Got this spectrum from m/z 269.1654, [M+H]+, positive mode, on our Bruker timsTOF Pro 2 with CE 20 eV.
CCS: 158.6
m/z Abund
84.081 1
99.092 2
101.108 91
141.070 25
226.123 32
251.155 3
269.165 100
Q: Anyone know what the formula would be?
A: C17H20N2O
Q: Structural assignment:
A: O=C(Cc1cccc2ccccc12)N1CCCNCC1
